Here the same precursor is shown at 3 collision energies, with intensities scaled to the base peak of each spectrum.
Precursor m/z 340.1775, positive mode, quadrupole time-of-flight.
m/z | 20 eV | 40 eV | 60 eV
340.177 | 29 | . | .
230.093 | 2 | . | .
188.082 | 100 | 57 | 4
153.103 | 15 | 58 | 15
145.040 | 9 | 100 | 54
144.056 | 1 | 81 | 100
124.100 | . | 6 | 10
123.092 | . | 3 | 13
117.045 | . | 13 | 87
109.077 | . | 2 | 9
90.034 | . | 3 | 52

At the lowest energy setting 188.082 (C10H10N3O+) is the base peak; at the highest, 144.056 (C8H6N3+) is.
ADDUCT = [M+H]+
FRAGMENTS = 188.082 C10H10N3O+; 153.103 C8H13N2O+; 145.040 C8H5N2O+; 144.056 C8H6N3+; 123.092 C7H11N2+; 117.045 C7H5N2+; 90.034 C6H4N+
FORMULA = C18H21N5O2
SMILES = Cc1nn(C)c(C)c1C1COCCN1C(=O)c1cccc2cn[nH]c12
